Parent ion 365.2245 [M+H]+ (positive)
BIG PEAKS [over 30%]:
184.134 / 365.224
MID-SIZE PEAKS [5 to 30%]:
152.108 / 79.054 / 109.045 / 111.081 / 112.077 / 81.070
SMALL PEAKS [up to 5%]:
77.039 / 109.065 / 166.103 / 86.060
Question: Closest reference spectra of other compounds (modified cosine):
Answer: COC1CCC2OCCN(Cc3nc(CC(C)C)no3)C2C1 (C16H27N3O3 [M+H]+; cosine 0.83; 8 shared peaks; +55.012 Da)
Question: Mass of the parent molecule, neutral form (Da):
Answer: 364.2162
Question: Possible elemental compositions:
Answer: C22H33ClO2 (+0.9 ppm), C19H34ClFO3 (-2.3 ppm), C20H29FN2O3 (+2.8 ppm), C15H27F3N6O (-7.2 ppm), C17H30F6O (-7.9 ppm); 34 CHNOPSFCl formulas within 10 ppm
Question: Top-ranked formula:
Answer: C20H29FN2O3
Question: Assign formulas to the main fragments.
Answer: 184.134 C10H18NO2+; 112.077 C6H10NO+; 111.081 C7H11O+; 109.045 C7H6F+; 79.054 C6H7+
Question: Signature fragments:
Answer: 109.045 = fluorobenzyl, 77.039 = phenyl
Question: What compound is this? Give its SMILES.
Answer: CCN(Cc1cccc(F)c1)C(=O)CN1CCOC2CCC(OC)CC21
Question: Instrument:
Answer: Bruker timsTOF Pro 2
Question: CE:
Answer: stepped 20/40/60 eV
Question: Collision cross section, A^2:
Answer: 186.3
